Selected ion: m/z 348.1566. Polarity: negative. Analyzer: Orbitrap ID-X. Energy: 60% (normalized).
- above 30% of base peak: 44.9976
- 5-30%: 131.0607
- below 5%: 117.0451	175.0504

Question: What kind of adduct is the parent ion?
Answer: [M+HCOO]-
Question: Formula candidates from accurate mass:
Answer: C16H21N3O3 (+0.3 ppm), C8H23ClFN7O2 (-0.6 ppm), C13H25ClF3NO (+2.4 ppm), C10H22N7O2P (+3.8 ppm), C11H21F4N3O2 (+4.6 ppm); 11 CHNOPSFCl formulas within 5 ppm
Question: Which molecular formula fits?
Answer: C16H21N3O3
Question: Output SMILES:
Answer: CCC(O)c1nc2ccccc2n1CC(=O)N1CCOCC1
